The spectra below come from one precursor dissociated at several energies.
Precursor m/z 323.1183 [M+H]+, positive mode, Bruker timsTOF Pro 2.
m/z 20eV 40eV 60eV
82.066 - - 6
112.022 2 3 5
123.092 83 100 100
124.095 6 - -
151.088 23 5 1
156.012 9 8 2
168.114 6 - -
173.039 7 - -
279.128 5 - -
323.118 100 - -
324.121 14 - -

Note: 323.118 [C14H19N4O3S+] is the top peak at low CE, replaced by 123.092 [C7H11N2+] once the energy is high.
Question: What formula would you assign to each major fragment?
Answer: 151.088 C8H11N2O+; 123.092 C7H11N2+
Question: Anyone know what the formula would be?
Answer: C14H18N4O3S
Question: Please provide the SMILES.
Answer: c1(C(C)NC(=O)Cc2c(C)nn(C)c2C)ncc(C(=O)O)s1
